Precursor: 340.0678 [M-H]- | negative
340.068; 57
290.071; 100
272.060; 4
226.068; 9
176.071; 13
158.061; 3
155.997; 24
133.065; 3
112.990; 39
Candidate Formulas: C15H14ClF2N3O2 (+2.4 ppm), C9H16ClF4N3O4 (-4.3 ppm), C10H14ClF6N3O (+6.2 ppm), C12H14F3NO7 (+8.3 ppm); 89 CHNOPSFCl formulas within 10 ppm
Formula: C15H14ClF2N3O2
Smiles: CCC(NC(=O)c1ncncc1Cl)c1ccccc1OC(F)F
Instrument: Bruker timsTOF Pro 2
Collision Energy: 20 eV
Ccs: 171.1
